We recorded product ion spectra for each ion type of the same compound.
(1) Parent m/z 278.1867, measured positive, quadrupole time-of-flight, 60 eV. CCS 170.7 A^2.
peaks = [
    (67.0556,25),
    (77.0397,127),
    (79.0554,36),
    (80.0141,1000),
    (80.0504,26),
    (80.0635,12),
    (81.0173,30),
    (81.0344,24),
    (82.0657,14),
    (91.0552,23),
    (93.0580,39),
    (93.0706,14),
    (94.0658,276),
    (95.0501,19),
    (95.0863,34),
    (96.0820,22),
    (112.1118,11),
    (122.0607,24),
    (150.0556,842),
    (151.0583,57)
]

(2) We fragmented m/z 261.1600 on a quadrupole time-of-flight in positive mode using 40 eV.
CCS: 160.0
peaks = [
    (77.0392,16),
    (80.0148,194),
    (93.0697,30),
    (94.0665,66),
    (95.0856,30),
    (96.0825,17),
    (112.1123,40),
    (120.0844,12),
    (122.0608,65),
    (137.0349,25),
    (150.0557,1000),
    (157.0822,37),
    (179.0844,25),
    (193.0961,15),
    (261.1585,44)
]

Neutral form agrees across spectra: 277.1794 from 278.1867 as [M+H]+, 277.1793 from 261.1600 as [M+H-NH3]+.
FORMULA	C15H23N3O2
FRAGMENTS	from the [M+H-NH3]+ precursor, 150.0557 C8H8NO2+; 122.0608 C7H8NO+; 112.1123 C7H14N+; 94.0665 C6H8N+; 80.0148 C4H2NO+
SMILES	CC(N)C1CCN(C(=O)c2onc3c2CCCC3)CC1
